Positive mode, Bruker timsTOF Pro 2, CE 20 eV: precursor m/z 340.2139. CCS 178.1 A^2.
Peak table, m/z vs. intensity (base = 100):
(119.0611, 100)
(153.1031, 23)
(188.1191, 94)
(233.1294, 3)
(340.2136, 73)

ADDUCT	[M+H]+
FORMULA	C19H25N5O
SMILES	CN(C)Cc1cc(OC2CCN(Cc3cc(C#N)n(C)c3)C2)ccn1
